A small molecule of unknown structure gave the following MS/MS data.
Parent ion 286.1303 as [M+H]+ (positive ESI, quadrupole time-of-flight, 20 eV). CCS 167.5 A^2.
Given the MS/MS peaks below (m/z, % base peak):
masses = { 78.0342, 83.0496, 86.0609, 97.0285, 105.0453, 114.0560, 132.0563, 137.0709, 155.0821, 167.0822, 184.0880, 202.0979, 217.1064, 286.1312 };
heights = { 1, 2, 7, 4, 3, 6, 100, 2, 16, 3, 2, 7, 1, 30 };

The [M+H]+ assignment implies a neutral mass of 286.1303 - 1.0073 = 285.1230 Da.
10 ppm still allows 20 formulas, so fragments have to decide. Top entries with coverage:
C14H15N5O2 +1.6 ppm, 100%
C11H16FN5O3 -2.4 ppm, 94%
C12H20N3O3P -4.2 ppm, 94%
The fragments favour C14H15N5O2 (+1.6 ppm; RDBE 10).
Annotated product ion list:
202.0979 C11H12N3O+, loss of C3H4N2O
167.0822 C8H11N2O2+, loss of C6H5N3
155.0821 C7H11N2O2+, loss of C7H5N3
132.0563 C7H6N3+, loss of C7H10N2O2
86.0609 C4H8NO+, loss of C10H8N4O
These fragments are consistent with 3-({[(2S,3S)-2-(3-methyl-1,2,4-oxadiazol-5-yl)oxolan-3-yl]methyl}amino)pyridine-2-carbonitrile, C14H15N5O2 (Cc1noc(C2OCCC2CNc2cccnc2C#N)n1).
